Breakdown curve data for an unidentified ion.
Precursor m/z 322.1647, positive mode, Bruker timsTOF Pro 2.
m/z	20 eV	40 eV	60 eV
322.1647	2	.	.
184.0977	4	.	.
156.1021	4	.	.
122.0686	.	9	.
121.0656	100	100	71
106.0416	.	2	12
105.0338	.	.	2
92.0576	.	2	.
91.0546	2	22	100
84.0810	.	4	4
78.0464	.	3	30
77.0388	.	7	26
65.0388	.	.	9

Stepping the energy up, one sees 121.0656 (C8H9O+) lose its lead to 91.0546 (C7H7+).
Question: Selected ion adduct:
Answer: [M+H]+
Question: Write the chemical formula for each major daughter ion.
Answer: 121.0656 C8H9O+; 106.0416 C7H6O+; 91.0546 C7H7+; 78.0464 C6H6+; 77.0388 C6H5+
Question: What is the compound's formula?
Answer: C17H23NO5
Question: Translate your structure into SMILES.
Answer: COc1cccc(COC(C)C(=O)N2CCCCC2C(=O)O)c1
